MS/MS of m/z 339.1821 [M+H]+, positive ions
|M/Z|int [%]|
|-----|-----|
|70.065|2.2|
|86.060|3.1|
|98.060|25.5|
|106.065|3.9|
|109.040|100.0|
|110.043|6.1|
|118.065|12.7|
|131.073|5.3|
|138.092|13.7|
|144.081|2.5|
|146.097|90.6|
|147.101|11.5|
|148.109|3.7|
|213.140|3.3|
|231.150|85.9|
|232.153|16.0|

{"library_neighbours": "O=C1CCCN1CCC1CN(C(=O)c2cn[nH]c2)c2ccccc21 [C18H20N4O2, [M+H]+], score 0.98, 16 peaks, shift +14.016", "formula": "C19H22N4O2", "diagnostic_ions": "70.065 = pyrrolinium (proline/pyrrolidine immonium)", "smiles": "c1(C)[nH]ncc1C(=O)N1CC(CCN2CCCC2=O)c2ccccc21", "instrument": "Bruker timsTOF Pro 2", "collision_energy": "40 eV", "ccs": "174.2"}
